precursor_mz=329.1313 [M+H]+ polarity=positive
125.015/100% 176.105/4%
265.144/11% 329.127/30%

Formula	C18H20N2O2S
Precursor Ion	C18H21N2O2S+
Smiles	S=C(NCC1CCCO1)Nc1ccc(Oc2ccccc2)cc1
Instrument	Orbitrap ID-X
Collision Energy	NCE 45
